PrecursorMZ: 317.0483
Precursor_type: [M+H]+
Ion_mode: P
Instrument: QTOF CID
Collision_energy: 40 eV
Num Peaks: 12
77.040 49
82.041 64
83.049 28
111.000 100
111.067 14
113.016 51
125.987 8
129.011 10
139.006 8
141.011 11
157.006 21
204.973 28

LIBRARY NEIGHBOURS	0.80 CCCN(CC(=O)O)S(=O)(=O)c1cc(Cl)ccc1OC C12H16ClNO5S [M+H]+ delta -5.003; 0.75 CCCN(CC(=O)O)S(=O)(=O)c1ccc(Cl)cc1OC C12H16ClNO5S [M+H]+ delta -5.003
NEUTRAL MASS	316.0397
FORMULA	C11H13ClN4O3S
FRAGMENTS	113.016 C6H6Cl+; 111.000 C6H4Cl+; 82.041 C3H4N3+
SMILES	COc1ccc(Cl)cc1S(=O)(=O)N(C)Cc1nnc[nH]1
